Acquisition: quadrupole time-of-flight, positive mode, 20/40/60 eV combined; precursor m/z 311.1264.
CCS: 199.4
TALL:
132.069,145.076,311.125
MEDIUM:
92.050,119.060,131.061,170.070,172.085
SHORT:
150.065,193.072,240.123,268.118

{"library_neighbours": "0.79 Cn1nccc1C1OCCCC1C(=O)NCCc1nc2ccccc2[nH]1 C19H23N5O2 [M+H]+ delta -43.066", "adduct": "[M+H]+", "neutral_mass": "310.1178", "formula": "C15H14N6O2", "fragments": "193.072 C8H9N4O2+, 145.076 C9H9N2+, 132.069 C8H8N2+, 131.061 C8H7N2+, 119.060 C7H7N2+", "name": "8-[2-(1H-1,3-benzodiazol-2-yl)ethyl]-3-methyl-2,3,6,7-tetrahydro-1H-purine-2,6-dione", "smiles": "Cn1c(=O)[nH]c(=O)c2[nH]c(CCc3nc4ccccc4[nH]3)nc21"}
